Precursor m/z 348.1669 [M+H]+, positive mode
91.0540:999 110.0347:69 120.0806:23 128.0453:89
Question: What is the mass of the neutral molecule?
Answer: 347.1594
Question: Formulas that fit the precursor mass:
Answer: C16H21N5O4 (+0.8 ppm), C11H22ClN9O2 (+3.2 ppm), C14H26N3O5P (-4.0 ppm), C15H26ClN3O4 (-4.5 ppm); 26 CHNOPSFCl formulas within 5 ppm
Question: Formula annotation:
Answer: C16H21N5O4
Question: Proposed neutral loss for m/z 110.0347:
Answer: C12H18N2O3
Question: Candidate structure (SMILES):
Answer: C1(O)C(O)C(CNCc2ccccc2)OC1n1cnc(C(N)=O)c1N
Question: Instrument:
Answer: Orbitrap ID-X
Question: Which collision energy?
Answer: NCE 60
